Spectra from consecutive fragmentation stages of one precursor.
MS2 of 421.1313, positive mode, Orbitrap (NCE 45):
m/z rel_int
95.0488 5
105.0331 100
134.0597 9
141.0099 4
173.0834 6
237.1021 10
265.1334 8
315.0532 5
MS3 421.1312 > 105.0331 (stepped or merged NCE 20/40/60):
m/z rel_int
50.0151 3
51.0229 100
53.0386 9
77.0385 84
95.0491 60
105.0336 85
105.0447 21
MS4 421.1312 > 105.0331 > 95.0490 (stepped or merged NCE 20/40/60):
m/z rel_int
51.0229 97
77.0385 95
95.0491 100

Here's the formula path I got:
C24H22ClN2O3+ -(C17H17ClN2O2)-> C7H5O+
{"adduct": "[M+H]+", "formula": "C24H21ClN2O3", "smiles": "O=C(COc1ccc(Cl)cc1)Nc1ccc2c(c1)N(C(=O)c1ccccc1)CCC2"}
